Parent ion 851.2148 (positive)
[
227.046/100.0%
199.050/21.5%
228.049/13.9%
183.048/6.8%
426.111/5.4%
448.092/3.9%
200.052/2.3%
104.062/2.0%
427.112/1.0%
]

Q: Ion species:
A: [2M+H]+
Q: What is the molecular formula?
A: C21H19N3O5S
Q: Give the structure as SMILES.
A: CS(=O)(=O)CC(NC(=O)Cn1cnc2c(oc3ccccc32)c1=O)c1ccccc1
Q: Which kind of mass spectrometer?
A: Bruker timsTOF Pro 2
Q: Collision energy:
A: 60 eV
Q: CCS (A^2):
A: 276.2
